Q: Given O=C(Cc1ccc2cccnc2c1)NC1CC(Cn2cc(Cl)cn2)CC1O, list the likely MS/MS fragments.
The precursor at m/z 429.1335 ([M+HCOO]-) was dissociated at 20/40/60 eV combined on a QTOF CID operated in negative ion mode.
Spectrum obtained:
INTENSE (30-100%): 100.9917,142.0669,240.0545,383.1287
Collision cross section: 205.9
